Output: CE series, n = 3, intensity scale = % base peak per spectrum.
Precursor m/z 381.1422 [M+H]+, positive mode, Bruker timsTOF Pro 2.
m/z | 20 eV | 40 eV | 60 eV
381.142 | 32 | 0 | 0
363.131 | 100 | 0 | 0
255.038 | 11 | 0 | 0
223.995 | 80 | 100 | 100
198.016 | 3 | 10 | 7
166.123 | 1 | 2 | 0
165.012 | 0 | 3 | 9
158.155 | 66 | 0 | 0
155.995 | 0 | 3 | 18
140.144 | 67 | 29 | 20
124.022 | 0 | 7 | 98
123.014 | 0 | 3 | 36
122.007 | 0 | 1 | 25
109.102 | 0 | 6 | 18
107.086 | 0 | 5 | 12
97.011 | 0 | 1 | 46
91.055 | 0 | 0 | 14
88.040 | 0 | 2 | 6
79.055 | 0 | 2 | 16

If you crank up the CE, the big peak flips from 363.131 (C17H23N4OS2+) to 223.995 (C8H6N3OS2+).
1. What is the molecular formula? C17H24N4O2S2
2. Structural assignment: Cc1ccsc1-c1nsc(NC(=O)N(C)CC2(O)CCCCCC2)n1
